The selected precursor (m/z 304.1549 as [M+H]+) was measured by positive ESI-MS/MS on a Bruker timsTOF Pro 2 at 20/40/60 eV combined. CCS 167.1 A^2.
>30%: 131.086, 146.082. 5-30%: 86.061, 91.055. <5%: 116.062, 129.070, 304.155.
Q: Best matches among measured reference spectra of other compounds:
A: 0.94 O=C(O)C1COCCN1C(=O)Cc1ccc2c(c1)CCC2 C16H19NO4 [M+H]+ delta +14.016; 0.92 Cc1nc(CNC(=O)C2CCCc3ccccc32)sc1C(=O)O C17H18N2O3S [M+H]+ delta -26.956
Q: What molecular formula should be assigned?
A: C17H21NO4
Q: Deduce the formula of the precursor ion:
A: C17H22NO4+
Q: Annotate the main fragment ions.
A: 146.082 C6H12NO3+; 131.086 C10H11+; 129.070 C10H9+; 116.062 C9H8+; 91.055 C7H7+; 86.061 C4H8NO+
Q: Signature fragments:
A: 91.055 = benzyl/tropylium
Q: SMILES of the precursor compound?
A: O=C(O)CC1COCCN1C(=O)C1CCCc2ccccc21
